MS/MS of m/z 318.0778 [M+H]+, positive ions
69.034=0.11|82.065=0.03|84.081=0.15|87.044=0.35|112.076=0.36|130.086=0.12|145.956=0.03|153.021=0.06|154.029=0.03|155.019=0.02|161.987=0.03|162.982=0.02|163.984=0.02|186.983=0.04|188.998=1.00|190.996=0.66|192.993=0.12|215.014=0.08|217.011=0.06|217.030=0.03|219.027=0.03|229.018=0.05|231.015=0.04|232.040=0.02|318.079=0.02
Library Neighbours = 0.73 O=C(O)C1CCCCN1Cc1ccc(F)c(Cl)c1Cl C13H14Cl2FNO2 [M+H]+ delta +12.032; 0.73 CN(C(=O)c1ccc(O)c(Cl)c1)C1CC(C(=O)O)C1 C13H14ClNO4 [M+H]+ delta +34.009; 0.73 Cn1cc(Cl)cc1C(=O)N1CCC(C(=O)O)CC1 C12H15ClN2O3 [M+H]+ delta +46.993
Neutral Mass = 317.0698
Candidate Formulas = C16H12FNO5 (+1.8 ppm), C13H17Cl2N3O2 (+2.3 ppm), C14H14F3NO2S (+2.5 ppm), C16H13ClFN3O (-8.2 ppm), C10H17ClFNO7 (+8.7 ppm); 62 CHNOPSFCl formulas within 10 ppm
Formula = C13H17Cl2N3O2
Groups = carboxylic acid; tertiary amine; pyridine; piperazine; aryl chloride
Smiles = O=C(O)CCCN1CCN(c2ncc(Cl)cc2Cl)CC1
Instrument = Bruker timsTOF Pro 2
Collision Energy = 40 eV
Ccs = 171.6
